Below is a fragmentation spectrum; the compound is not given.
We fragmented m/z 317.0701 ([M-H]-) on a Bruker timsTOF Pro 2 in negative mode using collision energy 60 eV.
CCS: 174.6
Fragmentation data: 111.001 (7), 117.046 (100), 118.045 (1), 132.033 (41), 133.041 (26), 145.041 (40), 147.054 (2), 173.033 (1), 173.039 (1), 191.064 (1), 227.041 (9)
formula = C16H15ClN2O3
rdbe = 10
smiles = COC(=O)CNc1ccccc1NC(=O)c1ccc(Cl)cc1
name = methyl 2-{[2-(4-chlorobenzamido)phenyl]amino}acetate
